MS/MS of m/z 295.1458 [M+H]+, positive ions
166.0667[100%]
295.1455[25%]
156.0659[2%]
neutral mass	294.1380
formula	C15H19FN2O3
smiles	CC1CN(C(=O)c2ccc(N(C)C)cc2F)CC1C(=O)O
instrument	Bruker timsTOF Pro 2
collision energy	20 eV
ccs	167.7
